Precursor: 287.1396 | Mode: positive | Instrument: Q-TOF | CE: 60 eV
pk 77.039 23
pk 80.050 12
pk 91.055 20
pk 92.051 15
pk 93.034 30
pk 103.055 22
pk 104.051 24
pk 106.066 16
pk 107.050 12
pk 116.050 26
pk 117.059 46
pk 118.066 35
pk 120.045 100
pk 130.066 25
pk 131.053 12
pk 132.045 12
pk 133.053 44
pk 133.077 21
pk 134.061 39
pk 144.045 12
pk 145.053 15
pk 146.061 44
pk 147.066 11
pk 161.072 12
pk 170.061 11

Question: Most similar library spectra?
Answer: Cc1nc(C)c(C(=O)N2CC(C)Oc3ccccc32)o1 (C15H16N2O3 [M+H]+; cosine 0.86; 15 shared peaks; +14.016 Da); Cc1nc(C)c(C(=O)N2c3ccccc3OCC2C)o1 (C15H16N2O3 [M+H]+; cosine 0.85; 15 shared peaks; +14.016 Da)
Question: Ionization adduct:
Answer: [M+H]+
Question: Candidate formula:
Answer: C16H18N2O3
Question: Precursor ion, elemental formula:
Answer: C16H19N2O3+
Question: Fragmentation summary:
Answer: 146.061 C9H8NO+; 134.061 C8H8NO+; 133.053 C8H7NO+; 120.045 C7H6NO+; 118.066 C8H8N+; 117.059 C8H7N+; 116.050 C8H6N+; 93.034 C6H5O+
Question: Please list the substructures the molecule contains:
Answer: amide; benzene ring
Question: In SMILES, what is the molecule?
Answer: CCC1CN(C(=O)c2oc(C)nc2C)c2ccccc2O1
